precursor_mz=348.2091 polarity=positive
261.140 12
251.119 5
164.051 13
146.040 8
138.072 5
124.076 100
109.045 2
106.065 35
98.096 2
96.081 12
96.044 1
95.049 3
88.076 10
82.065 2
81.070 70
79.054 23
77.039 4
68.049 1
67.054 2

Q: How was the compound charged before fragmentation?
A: [M+H]+
Q: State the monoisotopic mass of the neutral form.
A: 347.2009
Q: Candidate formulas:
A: C19H26FN3O2 (+2.6 ppm), C16H30ClF4N (+4.4 ppm), C22H25N3O (+5.9 ppm), C16H30FN3O2S (-7.1 ppm), C18H34ClNOS (-9.0 ppm); 28 CHNOPSFCl formulas within 10 ppm
Q: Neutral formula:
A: C19H26FN3O2
Q: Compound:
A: N-[2-(2-fluorophenyl)-2-(morpholin-4-yl)ethyl]-3-azabicyclo[4.1.0]heptane-3-carboxamide
Q: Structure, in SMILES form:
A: O=C(NCC(c1ccccc1F)N1CCOCC1)N1CCC2CC2C1
Q: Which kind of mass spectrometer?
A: Bruker timsTOF Pro 2
Q: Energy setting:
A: 40 eV
Q: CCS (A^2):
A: 182.8
